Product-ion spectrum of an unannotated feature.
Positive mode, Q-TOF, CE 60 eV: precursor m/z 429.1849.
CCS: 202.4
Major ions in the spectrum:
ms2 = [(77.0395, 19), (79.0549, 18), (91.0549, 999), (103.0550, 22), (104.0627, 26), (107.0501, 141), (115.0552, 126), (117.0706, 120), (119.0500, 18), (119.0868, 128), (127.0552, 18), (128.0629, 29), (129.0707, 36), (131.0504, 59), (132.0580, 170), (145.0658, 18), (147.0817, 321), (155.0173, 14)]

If [M+H]+ is correct, the neutral compound is 429.1849 - 1.0073 = 428.1776 Da.
163 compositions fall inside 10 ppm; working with C23H28N2O4S (+1.5 ppm; RDBE 11).
Here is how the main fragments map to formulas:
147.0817 C10H11O+, loss of C13H18N2O3S
132.0580 C9H8O+, loss of C14H21N2O3S
119.0868 C9H11+, loss of C14H18N2O4S
107.0501 C7H7O+, loss of C16H22N2O3S
91.0549 C7H7+, loss of C16H22N2O4S
With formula C23H28N2O4S, the structure that explains the spectrum is c1cc(C)ccc1S(=O)(=O)N1CCC(NC(=O)C2(c3ccccc3OC)CC2)CC1.
